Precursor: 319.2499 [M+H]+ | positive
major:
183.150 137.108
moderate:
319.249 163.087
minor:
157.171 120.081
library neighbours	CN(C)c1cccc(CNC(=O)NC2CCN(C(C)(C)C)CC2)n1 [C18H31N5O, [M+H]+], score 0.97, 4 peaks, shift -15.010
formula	C18H30N4O
smiles	Cc1ccc(CNC(=O)NCC2N(C)CCCC2(C)C)nc1C
instrument	Bruker timsTOF Pro 2
collision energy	20 eV
ccs	179.5
